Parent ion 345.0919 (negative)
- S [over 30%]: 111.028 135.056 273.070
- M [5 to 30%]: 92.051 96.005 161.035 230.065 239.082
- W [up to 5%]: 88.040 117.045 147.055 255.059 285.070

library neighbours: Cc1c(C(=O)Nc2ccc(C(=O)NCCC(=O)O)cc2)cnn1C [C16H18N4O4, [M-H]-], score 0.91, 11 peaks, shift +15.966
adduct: [M-H]-
formula: C17H18N2O4S
smiles: Cc1cc(C(=O)Nc2ccc(C(=O)NCCC(=O)O)cc2)c(C)s1
instrument: Bruker timsTOF Pro 2
collision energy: 40 eV
ccs: 194.9
